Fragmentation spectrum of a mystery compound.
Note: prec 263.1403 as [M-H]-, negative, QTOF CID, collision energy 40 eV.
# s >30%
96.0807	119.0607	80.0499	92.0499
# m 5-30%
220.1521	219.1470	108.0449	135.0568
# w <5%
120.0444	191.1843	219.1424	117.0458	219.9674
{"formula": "C14H20N2O3", "smiles": "Cc1cccc(C(=O)NC(CC(C)(C)C)C(=O)O)n1"}
